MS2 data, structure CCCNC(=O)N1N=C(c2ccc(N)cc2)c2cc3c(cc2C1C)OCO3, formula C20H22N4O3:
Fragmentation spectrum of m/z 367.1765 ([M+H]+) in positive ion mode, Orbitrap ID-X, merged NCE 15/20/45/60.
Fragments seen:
{"peaks": [[107.0602,13,"C6H7N2+"],[231.0573,9],[235.0749,8,"C16H11O2+"],[264.0776,12,"C15H10N3O2+"],[265.0889,11],[293.0806,71],[308.1036,17,"C17H14N3O3+"],[367.1766,100,"C20H23N4O3+"]]}
